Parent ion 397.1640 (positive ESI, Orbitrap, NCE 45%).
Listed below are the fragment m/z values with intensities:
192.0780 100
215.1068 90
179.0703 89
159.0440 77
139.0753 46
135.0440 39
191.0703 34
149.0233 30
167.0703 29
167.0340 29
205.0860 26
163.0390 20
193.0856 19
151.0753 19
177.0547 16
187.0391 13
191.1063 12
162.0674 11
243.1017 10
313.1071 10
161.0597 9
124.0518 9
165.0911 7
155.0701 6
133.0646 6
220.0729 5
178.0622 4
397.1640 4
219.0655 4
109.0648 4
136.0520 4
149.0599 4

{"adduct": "[M+H]+", "formula": "C23H24O6", "smiles": "COc1cc2c(cc1OC)C1C(=O)c3ccc4c(c3OC1CO2)CC(C(C)C)O4", "name": "Dihydrorotenone", "reported_from": "Tephrosia candida"}
